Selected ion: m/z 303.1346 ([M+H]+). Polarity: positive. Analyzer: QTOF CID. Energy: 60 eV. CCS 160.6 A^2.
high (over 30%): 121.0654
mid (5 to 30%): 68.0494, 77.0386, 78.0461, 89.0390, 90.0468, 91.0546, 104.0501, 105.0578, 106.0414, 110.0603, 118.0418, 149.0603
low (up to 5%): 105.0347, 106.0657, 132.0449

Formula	C16H18N2O4
Groups	ester, amide, methoxy, benzene ring
Smiles	COC(=O)c1ccc(CNC(=O)Cc2c(C)noc2C)cc1
Name	methyl 4-{[2-(3,5-dimethyl-1,2-oxazol-4-yl)acetamido]methyl}benzoate
